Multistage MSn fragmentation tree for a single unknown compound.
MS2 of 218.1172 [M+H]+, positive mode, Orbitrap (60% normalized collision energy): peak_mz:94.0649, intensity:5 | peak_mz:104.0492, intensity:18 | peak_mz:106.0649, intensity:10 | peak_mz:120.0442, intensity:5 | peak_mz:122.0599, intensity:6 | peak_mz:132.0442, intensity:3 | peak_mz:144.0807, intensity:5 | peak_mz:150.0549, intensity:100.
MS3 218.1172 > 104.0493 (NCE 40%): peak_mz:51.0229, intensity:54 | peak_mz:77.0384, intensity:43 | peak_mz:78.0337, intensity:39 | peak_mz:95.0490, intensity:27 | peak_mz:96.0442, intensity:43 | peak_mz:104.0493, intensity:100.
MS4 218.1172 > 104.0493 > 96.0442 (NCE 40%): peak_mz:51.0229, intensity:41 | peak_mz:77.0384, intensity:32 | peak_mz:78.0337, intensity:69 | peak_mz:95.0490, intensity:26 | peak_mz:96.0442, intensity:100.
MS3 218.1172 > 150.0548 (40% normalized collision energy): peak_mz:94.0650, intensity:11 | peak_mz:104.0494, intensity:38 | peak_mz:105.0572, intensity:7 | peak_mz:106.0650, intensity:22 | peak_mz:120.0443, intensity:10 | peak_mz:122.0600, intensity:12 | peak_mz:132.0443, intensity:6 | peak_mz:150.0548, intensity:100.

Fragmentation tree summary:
C13H16NO2+ -(C6H10O2)-> C7H6N+
C13H16NO2+ -(C5H8)-> C8H8NO2+
1. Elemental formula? C13H15NO2
2. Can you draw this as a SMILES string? O=C(O)C1(c2cccnc2)CC2(CCC2)C1
